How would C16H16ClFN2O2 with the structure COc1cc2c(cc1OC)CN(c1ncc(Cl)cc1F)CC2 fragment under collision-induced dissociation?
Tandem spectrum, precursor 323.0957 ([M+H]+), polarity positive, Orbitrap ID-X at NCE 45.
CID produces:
strong (>30%): 146.0725 150.0674 159.0118 [C6H5ClFN2+] 162.0674 165.0909 [C10H13O2+] 177.0909 [C11H13O2+] 276.0459 [C14H10ClFN2O+]
medium (5-30%): 105.0698 [C8H9+] 135.0803 [C9H11O+] 171.0120 [C7H5ClFN2+] 291.0692 [C15H13ClFN2O+] 292.0769 [C15H14ClFN2O+]
